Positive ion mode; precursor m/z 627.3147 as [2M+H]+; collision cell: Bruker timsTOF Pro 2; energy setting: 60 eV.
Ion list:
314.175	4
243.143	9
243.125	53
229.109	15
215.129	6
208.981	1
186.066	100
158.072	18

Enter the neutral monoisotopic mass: 313.1539. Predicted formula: C16H19N5O2. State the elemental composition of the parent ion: C32H39N10O4+. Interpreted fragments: 243.125 C13H15N4O+, 186.066 C10H8N3O+, 158.072 C9H8N3+. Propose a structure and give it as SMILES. CC1C(=O)N(C)CCN1C(=O)c1ccc(-c2ncn(C)n2)cc1. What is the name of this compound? 1,3-dimethyl-4-[4-(1-methyl-1H-1,2,4-triazol-3-yl)benzoyl]piperazin-2-one.
